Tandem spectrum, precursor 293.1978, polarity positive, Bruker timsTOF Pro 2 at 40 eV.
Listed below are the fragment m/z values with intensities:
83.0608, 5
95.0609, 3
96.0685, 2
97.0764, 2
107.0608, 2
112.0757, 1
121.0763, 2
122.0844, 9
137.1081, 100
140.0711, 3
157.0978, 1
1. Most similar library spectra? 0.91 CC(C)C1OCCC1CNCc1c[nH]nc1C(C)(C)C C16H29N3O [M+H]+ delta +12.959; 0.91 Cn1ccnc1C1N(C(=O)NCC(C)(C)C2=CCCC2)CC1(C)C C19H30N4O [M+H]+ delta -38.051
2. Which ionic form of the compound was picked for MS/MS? [M+H]+
3. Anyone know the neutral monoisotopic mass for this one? 292.1899
4. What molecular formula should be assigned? C15H24N4O2
5. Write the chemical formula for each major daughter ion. 140.0711 C7H10NO2+; 137.1081 C8H13N2+; 122.0844 C7H10N2+; 83.0608 C4H7N2+
6. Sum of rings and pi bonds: 6
7. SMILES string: CC(C)C(NC(=O)C1CCN(C)C(=O)C1)c1nccn1C
